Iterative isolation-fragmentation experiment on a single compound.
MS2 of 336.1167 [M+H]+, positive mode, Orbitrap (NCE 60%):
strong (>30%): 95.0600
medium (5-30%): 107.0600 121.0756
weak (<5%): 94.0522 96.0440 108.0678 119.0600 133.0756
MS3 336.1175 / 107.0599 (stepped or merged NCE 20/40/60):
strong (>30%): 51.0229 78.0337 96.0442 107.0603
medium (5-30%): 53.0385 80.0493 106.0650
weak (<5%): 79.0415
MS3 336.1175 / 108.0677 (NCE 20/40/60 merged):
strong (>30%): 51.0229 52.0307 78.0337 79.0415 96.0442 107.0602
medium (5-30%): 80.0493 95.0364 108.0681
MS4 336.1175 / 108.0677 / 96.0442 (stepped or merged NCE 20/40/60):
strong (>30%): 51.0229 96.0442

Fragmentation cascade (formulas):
C16H19FN3O2S+, minus C10H12FNO2S gives C6H7N2+
C16H19FN3O2S+, minus C10H11FNO2S gives C6H8N2+
Write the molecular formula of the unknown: C16H18FN3O2S. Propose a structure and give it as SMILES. Cc1cc(S(=O)(=O)N2CCN(c3ccccn3)CC2)ccc1F.
